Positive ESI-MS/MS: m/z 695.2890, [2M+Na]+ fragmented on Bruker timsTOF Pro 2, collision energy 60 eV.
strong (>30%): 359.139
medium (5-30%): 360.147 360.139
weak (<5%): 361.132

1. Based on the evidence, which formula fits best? C17H24N2O3S
